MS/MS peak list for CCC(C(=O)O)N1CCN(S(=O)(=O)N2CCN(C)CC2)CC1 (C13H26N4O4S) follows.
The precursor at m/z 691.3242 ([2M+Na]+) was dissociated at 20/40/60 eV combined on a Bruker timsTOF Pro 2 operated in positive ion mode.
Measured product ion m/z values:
> 148.076  1000
> 229.142  859
> 271.120  612
Ion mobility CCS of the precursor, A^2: 254.9
